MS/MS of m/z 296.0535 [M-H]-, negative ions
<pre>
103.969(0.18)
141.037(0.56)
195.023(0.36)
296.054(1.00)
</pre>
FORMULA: C12H15N3O2S2
PRECURSOR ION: C12H14N3O2S2-
SMILES: CC(C)c1nnc(NS(=O)(=O)Cc2ccccc2)s1
INSTRUMENT: Bruker timsTOF Pro 2
COLLISION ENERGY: 20/40/60 eV combined
CCS: 165.6
